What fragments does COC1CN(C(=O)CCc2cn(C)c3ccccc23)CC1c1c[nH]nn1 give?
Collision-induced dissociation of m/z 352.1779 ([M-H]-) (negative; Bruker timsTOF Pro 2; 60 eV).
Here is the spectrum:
#Mass | INTENSITY | Annotation
80.050 | 11 | C5H6N-
93.046 | 13 | C5H5N2-
94.040 | 9 | C4H4N3-
107.049 | 35 | 
108.057 | 60 | C5H6N3-
135.068 | 79 | C6H7N4-
142.066 | 13 | C10H8N-
167.094 | 100 | C7H11N4O-
CCS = 185.1
